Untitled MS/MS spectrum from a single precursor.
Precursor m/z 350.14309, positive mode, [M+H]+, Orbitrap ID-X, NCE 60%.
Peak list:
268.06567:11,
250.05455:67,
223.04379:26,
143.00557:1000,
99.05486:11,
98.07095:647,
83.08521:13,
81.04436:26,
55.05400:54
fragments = 250.05455 C12H10ClFN3+; 143.00557 C7H5ClF+; 98.07095 C4H8N3+
formula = C18H21ClFN3O
rdbe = 9
smiles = Cc1cc(NC(=O)Cc2ccc(F)c(Cl)c2)n(C2CCCCC2)n1
